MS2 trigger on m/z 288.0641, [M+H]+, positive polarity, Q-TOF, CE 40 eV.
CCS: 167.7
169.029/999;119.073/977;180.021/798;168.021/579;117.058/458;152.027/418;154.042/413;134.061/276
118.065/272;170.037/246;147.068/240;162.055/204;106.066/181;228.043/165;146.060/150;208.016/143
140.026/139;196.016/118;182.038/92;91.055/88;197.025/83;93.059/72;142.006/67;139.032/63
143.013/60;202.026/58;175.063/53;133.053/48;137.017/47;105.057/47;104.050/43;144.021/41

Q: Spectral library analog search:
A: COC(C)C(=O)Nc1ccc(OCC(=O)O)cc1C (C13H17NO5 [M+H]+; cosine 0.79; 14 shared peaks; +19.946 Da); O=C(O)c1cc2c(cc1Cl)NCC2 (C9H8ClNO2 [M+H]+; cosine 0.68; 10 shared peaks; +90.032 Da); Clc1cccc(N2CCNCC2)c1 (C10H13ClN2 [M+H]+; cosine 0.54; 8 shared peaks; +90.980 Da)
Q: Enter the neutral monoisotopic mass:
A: 287.0561
Q: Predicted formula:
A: C12H14ClNO5
Q: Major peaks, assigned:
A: 228.043 C10H11ClNO3+; 180.021 C9H7ClNO+; 170.037 C8H9ClNO+; 168.021 C8H7ClNO+; 162.055 C9H8NO2+; 154.042 C8H9ClN+; 152.027 C8H7ClN+; 147.068 C9H9NO+
Q: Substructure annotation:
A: carboxylic acid, amide, methoxy, benzene ring, aryl chloride
Q: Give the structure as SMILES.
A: COC(C)C(=O)Nc1ccc(OCC(=O)O)c(Cl)c1
Q: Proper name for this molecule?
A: 2-[2-chloro-4-(2-methoxypropanamido)phenoxy]acetic acid
